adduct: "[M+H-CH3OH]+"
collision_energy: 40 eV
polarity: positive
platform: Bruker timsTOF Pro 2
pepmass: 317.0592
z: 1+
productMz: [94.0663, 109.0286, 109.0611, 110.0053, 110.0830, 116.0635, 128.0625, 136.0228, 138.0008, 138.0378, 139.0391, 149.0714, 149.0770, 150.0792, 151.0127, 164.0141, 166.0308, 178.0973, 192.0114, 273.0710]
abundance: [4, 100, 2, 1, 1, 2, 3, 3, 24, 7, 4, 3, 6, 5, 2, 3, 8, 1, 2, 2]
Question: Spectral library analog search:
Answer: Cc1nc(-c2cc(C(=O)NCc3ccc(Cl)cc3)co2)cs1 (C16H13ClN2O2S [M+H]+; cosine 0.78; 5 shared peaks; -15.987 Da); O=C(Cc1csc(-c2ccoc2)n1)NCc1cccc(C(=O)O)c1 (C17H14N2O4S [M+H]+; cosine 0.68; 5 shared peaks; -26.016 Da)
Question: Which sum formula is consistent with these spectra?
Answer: C16H16N2O5S
Question: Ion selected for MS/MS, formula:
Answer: C15H13N2O4S+
Question: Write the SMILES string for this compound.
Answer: COC(=O)c1ccsc1N1CCC(NC(=O)c2ccoc2C)C1=O
